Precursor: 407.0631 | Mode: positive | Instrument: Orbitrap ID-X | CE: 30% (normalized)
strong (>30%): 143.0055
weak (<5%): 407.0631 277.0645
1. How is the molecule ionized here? [M+H]+
2. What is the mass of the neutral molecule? 406.0554
3. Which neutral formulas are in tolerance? C12H16F2O13 (-0.2 ppm), C21H20Cl2O2S (-0.7 ppm), C19H16ClFN2O3S (+1.0 ppm), C25H11FN2OS (-4.4 ppm); 136 CHNOPSFCl formulas within 5 ppm
4. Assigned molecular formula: C19H16ClFN2O3S
5. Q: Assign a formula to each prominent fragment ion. 143.0055 C7H5ClF+
6. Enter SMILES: COc1ccc(-n2ccnc(SCc3ccc(F)cc3Cl)c2=O)cc1OC
